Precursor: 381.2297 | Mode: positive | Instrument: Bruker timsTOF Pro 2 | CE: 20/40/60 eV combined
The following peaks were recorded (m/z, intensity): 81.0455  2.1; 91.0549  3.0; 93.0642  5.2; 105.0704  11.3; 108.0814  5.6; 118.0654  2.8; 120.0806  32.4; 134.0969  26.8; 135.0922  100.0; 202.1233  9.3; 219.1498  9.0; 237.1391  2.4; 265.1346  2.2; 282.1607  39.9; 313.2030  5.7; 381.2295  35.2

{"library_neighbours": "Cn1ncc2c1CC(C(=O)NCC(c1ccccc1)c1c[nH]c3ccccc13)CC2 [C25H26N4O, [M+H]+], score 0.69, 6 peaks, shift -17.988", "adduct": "[M+H]+", "neutral_mass": "380.2212", "formula": "C22H28N4O2", "fragments": "282.1607 C17H20N3O+; 135.0922 C8H11N2+; 134.0969 C9H12N+; 120.0806 C8H10N+; 105.0704 C8H9+", "smiles": "CC1CCc2n[nH]cc2C1C(=O)NCc1ccccc1CN(C)C(=O)C1CC1"}
